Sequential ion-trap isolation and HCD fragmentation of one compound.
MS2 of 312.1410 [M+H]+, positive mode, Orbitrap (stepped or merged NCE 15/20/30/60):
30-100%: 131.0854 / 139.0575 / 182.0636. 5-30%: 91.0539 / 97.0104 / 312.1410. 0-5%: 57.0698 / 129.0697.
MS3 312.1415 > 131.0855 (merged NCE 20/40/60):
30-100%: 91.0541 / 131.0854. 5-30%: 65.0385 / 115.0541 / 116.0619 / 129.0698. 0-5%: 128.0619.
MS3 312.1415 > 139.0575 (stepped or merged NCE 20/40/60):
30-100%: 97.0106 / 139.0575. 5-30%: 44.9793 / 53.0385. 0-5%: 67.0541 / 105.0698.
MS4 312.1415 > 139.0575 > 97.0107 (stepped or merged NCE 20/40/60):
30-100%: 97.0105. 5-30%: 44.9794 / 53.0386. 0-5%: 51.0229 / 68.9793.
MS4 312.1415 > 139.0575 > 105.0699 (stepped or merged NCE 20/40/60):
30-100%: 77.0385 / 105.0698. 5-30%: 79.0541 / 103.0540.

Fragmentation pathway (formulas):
C19H22NOS+ -(C9H11NOS)-> C10H11+
C19H22NOS+ -(C11H11NO)-> C8H11S+ -(C3H6)-> C5H5S+
C19H22NOS+ -(C11H11NO)-> C8H11S+ -(H2S)-> C8H9+
- What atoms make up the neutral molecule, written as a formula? C19H21NOS
- Structure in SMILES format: O=C(NC1CCCc2ccccc21)c1csc2c1CCCC2
